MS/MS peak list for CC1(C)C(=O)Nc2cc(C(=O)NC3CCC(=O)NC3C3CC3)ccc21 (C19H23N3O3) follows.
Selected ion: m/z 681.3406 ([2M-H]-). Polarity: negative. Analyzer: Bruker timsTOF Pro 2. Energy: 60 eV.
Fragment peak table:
- tall (over 30%): 340.1673 [C19H22N3O3-]
- medium (5 to 30%): 160.0769 [C10H10NO-]
- short (up to 5%): 203.0818 [C11H11N2O2-]
